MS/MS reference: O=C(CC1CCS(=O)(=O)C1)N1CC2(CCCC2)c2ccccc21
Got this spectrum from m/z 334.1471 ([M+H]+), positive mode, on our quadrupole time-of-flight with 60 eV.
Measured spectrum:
mass = 106.065,130.066,133.032,144.081,170.097,196.113,212.144,240.139
Relative = 89,100,33,46,24,19,61,83
assignment = C7H8N+,C9H8N+,C5H9O2S+,C10H10N+,C12H12N+,C14H14N+,C15H18N+,C16H18NO+
Ion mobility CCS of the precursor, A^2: 177.9
